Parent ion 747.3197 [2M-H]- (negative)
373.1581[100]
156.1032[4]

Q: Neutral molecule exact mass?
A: 374.1642
Q: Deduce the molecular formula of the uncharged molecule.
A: C20H23FN2O4
Q: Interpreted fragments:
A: 156.1032 C8H14NO2-
Q: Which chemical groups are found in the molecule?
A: carboxylic acid, amide, benzene ring, piperidine, aryl fluoride
Q: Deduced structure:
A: O=C(O)CCC1CCCN(C(=O)CCc2ncc(-c3ccc(F)cc3)o2)C1
Q: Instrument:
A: Bruker timsTOF Pro 2
Q: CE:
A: 40 eV
Q: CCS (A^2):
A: 259.2
